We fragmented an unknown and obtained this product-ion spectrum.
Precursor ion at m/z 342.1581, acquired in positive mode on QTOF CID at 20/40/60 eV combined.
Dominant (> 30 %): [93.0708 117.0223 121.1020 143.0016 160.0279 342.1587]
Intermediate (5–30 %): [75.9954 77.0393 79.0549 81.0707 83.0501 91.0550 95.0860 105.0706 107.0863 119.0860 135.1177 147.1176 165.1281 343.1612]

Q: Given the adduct [M+H]+, what is the neutral mass? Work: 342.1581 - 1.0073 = 341.1508 Da.
Of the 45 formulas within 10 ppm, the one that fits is C16H24ClN3O3 (+0.6 ppm, RDBE 6).
Can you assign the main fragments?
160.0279 C5H7ClN3O+, loss of C11H18O2
143.0016 C5H4ClN2O+, loss of C11H21NO2
121.1020 C9H13+, loss of C7H12ClN3O3
117.0223 C4H6ClN2+, loss of C12H19NO3
93.0708 C7H9+, loss of C9H16ClN3O3
Parts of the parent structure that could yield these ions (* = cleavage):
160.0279 *NC(=O)c1c(Cl)cnn1C
143.0016 *C(=O)c1c(Cl)cnn1C
117.0223 *c1c(Cl)cnn1C
Pretty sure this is Cn1ncc(Cl)c1C(=O)NC(C1CCOCC1)C1(CO)CCC1 - formula checks out as C16H24ClN3O3.
Stereochemistry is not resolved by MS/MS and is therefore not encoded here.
